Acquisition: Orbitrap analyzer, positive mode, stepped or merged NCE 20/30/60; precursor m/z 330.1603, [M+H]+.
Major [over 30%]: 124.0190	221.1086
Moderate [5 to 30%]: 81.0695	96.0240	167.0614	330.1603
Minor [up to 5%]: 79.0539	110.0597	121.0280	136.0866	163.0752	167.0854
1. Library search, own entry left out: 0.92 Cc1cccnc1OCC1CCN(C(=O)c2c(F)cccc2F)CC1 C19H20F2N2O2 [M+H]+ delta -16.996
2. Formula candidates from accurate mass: C8H18F3N9O2 (-1.6 ppm), C14H29Cl2NO3 (+1.7 ppm), C18H20FN3O2 (-2.8 ppm), C12H25ClFN3O4 (+3.8 ppm), C20H24ClNO (-4.9 ppm); 22 CHNOPSFCl formulas within 5 ppm
3. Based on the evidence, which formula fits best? C18H20FN3O2
4. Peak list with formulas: 221.1086 C12H14FN2O+, 167.0614 C8H8FN2O+, 124.0190 C6H3FNO+, 96.0240 C5H3FN+, 81.0695 C6H9+
5. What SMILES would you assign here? Cc1cccc(OCC2CCCN(C(=O)c3ccncc3F)C2)n1
